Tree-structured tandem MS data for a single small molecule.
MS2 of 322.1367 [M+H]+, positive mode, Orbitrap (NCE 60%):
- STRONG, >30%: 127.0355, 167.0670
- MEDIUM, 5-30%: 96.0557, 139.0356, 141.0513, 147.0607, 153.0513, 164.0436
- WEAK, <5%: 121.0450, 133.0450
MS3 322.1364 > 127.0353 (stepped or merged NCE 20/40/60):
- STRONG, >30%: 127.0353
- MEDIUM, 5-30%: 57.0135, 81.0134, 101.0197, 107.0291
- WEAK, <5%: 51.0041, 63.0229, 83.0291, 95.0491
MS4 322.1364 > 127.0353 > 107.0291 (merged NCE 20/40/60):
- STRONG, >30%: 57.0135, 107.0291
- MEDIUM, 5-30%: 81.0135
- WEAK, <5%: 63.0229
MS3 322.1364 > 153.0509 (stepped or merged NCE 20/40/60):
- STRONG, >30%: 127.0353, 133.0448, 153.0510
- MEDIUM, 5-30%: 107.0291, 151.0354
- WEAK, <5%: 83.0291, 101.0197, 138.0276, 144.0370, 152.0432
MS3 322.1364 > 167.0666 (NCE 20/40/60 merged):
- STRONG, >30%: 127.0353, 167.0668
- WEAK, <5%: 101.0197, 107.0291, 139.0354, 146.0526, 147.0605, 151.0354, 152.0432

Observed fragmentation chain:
C16H18F2N3O2+ -(C9H13N3O2)-> C7H5F2+ -(FH)-> C7H4F+
C16H18F2N3O2+ -(C7H11N3O2)-> C9H7F2+
C16H18F2N3O2+ -(C6H9N3O2)-> C10H9F2+
{"formula": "C16H17F2N3O2", "smiles": "Cn1cc(NC(=O)C2(c3ccc(F)cc3F)CCOCC2)cn1", "name": "4-(2,4-difluorophenyl)-N-(1-methyl-1H-pyrazol-4-yl)oxane-4-carboxamide"}
